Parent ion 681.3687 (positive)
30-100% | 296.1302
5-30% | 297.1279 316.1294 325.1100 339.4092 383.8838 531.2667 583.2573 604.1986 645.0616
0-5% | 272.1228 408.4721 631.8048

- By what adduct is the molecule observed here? [2M+H]+
- Predicted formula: C18H21FN6
- Main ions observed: 297.1279 C15H14FN6+; 296.1302 C16H15FN5+
- Structure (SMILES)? CN(C)C1CCCN(c2ccc3nnc(-c4ccccc4F)n3n2)C1
- Which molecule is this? 1-[3-(2-fluorophenyl)-[1,2,4]triazolo[4,3-b]pyridazin-6-yl]-N,N-dimethylpiperidin-3-amine
- Which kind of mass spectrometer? Bruker timsTOF Pro 2
- Energy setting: stepped 20/40/60 eV
- Collision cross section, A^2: 275.5
